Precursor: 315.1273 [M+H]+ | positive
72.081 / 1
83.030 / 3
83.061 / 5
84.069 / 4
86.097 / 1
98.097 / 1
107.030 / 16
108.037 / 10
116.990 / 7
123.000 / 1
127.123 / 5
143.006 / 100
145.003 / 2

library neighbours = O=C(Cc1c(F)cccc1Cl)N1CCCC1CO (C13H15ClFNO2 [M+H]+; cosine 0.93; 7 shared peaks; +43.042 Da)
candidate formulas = C15H20ClFN2O2 (+0.9 ppm), C14H20FN2O3P (+1.5 ppm), C8H22N6O3S2 (+1.7 ppm), C14H25Cl2FO2 (-4.9 ppm), C21H15FN2 (-6.1 ppm); 44 CHNOPSFCl formulas within 10 ppm
formula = C15H20ClFN2O2
smiles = CCC(C(=O)O)N1CCN(Cc2ccc(F)cc2Cl)CC1
instrument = Bruker timsTOF Pro 2
collision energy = 60 eV
ccs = 171.1
